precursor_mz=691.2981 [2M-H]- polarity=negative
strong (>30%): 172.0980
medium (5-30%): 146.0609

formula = C18H22N2O5
fragments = 172.0980 C8H14NO3-, 146.0609 C9H8NO-
smiles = O=C(O)CCN(C(=O)C1CNC(=O)c2ccccc21)C1CCOCC1
instrument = Bruker timsTOF Pro 2
collision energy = 60 eV
ccs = 256.6
